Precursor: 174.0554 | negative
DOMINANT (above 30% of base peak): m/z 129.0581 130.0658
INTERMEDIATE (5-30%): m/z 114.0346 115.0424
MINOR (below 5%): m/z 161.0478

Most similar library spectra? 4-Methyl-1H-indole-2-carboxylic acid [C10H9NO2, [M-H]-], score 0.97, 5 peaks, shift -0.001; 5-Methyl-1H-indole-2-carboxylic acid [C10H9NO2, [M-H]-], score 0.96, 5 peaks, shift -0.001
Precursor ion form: [M-H]-
Give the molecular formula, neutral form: C10H9NO2
Assign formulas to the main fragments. 130.0658 C9H8N-; 129.0581 C9H7N-; 115.0424 C8H5N-; 114.0346 C8H4N-
Top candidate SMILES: Cc1cccc2cc(C(=O)O)[nH]c12
Which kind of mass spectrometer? Orbitrap ID-X
Which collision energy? NCE 60
